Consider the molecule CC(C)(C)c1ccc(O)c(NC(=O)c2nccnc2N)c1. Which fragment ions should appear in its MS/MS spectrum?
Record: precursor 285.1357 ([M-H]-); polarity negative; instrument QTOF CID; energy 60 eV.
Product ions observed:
big peaks at m/z 174.0555 [C10H8NO2-] 251.0938 [C14H11N4O-].
mid-size peaks at m/z 158.0609 [C10H8NO-] 164.1086 [C10H14NO-] 175.0634 190.0872 [C11H12NO2-].
small peaks at m/z 107.0375 [C4H3N4-] 224.0797.
CCS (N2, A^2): 172.9
